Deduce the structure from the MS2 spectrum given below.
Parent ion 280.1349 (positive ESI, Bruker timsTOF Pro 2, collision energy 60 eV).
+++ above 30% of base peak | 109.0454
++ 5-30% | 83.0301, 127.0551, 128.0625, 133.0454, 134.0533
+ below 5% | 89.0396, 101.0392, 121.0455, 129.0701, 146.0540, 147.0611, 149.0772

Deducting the [M+H]+ adduct from the precursor gives 280.1349 - 1.0073 = 279.1276 Da.
formula_candidates=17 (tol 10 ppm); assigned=C15H18FNO3; error=+2.0 ppm; rdbe=7
Taking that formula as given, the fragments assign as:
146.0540 C10H7F+, loss of C5H12NO3
134.0533 C9H7F+, loss of C6H12NO3
133.0454 C9H6F+, loss of C6H13NO3
128.0625 C10H8+, loss of C5H11FNO3
109.0454 C7H6F+, loss of C8H13NO3; fluorobenzyl
Pieces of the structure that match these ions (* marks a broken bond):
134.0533 *CC(C*)c1ccccc1F
133.0454 *CC(C*)c1ccccc1F
128.0625 *c1ccccc1C1CC(*)C1
109.0454 *C(*)c1ccccc1F
The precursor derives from 3-hydroxy-N-[(1r,3r)-3-(2-fluorophenyl)cyclobutyl]oxolane-3-carboxamide (C15H18FNO3), SMILES C1(O)(C(=O)NC2CC(c3ccccc3F)C2)CCOC1.
